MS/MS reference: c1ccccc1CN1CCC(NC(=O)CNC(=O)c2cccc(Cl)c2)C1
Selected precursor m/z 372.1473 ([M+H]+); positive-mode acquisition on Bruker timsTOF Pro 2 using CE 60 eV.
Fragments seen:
M/Z              intensity (%)
91.055           100
111.001          16
138.996          24
